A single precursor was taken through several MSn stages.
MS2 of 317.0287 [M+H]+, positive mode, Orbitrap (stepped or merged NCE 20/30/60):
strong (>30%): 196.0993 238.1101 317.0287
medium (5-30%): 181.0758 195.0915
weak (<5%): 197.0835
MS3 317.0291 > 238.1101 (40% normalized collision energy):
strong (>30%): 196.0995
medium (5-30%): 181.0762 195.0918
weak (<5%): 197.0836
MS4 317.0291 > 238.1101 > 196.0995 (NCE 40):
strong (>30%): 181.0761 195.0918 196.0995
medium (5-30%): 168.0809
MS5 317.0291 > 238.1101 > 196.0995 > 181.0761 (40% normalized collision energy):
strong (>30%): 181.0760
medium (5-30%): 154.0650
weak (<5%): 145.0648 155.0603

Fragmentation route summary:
C15H14BrN2O+ -(Br)-> C15H14N2O+ -(C2H2O)-> C13H12N2+ -(CH3)-> C12H9N2+
Question: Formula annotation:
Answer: C15H13BrN2O
Question: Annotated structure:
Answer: c1c(Br)ccc2c1c1cc(NC(C)=O)ccc1n2C
Question: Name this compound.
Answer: N-(6-bromo-9-methyl-9H-carbazol-3-yl)acetamide
